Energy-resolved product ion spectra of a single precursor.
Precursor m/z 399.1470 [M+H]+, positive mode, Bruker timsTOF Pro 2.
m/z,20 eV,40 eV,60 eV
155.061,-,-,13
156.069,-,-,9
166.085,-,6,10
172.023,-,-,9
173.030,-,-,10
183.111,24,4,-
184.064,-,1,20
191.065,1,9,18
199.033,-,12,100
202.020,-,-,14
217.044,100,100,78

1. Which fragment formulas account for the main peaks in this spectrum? 217.044 C11H9N2OS+; 184.064 C11H8N2O+; 183.111 C7H14F3N2+
2. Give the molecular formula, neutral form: C18H21F3N4OS
3. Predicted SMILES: Cc1ccc(-c2ncccc2NC(=O)NCC2CCN(CC(F)(F)F)C2)s1
